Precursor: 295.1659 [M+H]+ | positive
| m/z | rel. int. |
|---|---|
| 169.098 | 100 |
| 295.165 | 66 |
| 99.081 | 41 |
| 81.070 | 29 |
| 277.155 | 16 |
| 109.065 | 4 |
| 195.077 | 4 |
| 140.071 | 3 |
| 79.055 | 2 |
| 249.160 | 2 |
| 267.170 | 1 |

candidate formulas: C15H22N2O4 (+2.3 ppm), C13H24F2N2OS (+3.0 ppm), C10H23ClN6O2 (+5.2 ppm); 21 CHNOPSFCl formulas within 10 ppm
formula: C15H22N2O4
fragments: 277.155 C15H21N2O3+; 195.077 C9H11N2O3+; 169.098 C8H13N2O2+; 109.065 C7H9O+; 99.081 C6H11O+; 81.070 C6H9+
neutral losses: H2O (water) to 277.155
rdbe: 6
smiles: COCc1cc(C2CN(C(=O)C3CCC(C)(C)O3)C2)no1
instrument: Bruker timsTOF Pro 2
collision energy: 20 eV
ccs: 173.4
